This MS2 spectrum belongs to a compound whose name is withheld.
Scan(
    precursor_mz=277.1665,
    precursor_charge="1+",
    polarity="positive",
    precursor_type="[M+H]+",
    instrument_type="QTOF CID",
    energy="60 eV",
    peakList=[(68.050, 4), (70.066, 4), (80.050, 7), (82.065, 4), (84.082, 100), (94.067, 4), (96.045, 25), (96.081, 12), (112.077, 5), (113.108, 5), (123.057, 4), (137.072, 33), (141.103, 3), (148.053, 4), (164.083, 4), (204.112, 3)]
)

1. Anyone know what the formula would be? C14H20N4O2
2. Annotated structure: COc1ncnc2c1CN(C1CCCCNC1=O)CC2
3. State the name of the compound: 3-{4-methoxy-5H,6H,7H,8H-pyrido[4,3-d]pyrimidin-6-yl}azepan-2-one
